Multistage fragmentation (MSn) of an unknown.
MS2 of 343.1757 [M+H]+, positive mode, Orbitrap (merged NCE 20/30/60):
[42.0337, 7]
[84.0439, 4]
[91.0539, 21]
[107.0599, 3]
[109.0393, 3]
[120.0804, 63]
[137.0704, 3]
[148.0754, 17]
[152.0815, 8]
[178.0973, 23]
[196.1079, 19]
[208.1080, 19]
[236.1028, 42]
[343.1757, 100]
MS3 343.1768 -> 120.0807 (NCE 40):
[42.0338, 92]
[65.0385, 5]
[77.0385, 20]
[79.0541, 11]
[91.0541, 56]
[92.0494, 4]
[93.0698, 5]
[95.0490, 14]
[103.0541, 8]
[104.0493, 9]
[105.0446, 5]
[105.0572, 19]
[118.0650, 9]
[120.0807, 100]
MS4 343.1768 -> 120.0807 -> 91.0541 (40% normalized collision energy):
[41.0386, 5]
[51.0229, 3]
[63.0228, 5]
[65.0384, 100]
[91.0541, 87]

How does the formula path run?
C18H23N4O3+ -(C10H13N3O3)-> C8H10N+ -(CH3N)-> C7H7+
Question: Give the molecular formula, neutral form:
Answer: C18H22N4O3
Question: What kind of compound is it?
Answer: Benzenoids > Benzene and substituted derivatives > Anilides
Question: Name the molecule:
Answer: N-METHYL-2-[4-METHYL-2-(MORPHOLIN-4-YL)-6-OXO-1,6-DIHYDROPYRIMIDIN-1-YL]-N-PHENYLACETAMIDE
Question: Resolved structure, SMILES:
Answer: c1c(C)nc(N2CCOCC2)n(CC(=O)N(C)c2ccccc2)c1=O
